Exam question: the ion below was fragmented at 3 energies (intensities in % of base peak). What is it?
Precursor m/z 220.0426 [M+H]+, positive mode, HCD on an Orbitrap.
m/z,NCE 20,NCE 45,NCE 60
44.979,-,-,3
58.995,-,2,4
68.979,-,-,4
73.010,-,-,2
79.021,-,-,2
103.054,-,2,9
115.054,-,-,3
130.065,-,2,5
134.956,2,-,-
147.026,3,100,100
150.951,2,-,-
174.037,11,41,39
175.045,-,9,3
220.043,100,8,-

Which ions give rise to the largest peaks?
174.037 C10H8NS+
Which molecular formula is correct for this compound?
C11H9NO2S
Tentative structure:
O=C(O)Cc1scnc1-c1ccccc1
